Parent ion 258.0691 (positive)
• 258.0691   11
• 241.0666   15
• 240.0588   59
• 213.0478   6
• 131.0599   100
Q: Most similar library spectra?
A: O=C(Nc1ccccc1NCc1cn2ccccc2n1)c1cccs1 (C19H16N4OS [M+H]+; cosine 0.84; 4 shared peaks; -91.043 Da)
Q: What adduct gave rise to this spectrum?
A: [M+H]+
Q: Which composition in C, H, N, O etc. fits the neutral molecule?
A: C13H11N3OS
Q: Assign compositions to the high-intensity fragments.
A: 241.0666 C13H11N3S+, 240.0588 C13H10N3S+, 131.0599 C8H7N2+
Q: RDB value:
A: 10
Q: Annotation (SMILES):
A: ON=C(Cc1nc2ccccc2[nH]1)c1cccs1
Q: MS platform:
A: Orbitrap ID-X
Q: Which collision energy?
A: NCE 30
